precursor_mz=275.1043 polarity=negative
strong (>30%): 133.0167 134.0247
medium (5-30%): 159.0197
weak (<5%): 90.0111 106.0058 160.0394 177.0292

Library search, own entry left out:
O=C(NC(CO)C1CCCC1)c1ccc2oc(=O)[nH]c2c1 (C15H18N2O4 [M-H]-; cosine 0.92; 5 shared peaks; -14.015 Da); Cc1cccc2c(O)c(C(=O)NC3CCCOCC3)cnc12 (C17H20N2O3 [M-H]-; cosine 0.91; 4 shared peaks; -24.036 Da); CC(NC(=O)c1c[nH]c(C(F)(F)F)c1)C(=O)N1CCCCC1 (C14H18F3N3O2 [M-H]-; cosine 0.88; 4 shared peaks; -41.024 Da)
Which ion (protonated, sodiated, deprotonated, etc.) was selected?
[M-H]-
Monoisotopic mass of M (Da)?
276.1110
What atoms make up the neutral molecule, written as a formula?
C14H16N2O4
Main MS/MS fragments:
159.0197 C8H3N2O2-; 134.0247 C7H4NO2-; 133.0167 C7H3NO2-
Structure, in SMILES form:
CC1(C)OCCC1NC(=O)c1ccc2oc(=O)[nH]c2c1
Instrument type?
Bruker timsTOF Pro 2
CE:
60 eV
Collision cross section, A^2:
169.9
